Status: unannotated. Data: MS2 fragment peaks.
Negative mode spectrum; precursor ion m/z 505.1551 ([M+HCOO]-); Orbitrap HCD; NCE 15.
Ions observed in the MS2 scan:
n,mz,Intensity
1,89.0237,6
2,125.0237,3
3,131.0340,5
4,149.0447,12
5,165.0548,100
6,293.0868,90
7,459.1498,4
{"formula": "C20H28O12", "groups": "ketone; alcohol; methoxy; glycoside; benzene ring", "smiles": "C1OC(OCC2OC(Oc3cc(OC)ccc3C(C)=O)C(O)C(O)C2O)C(O)C(O)C1O", "name": "Paeonolide"}
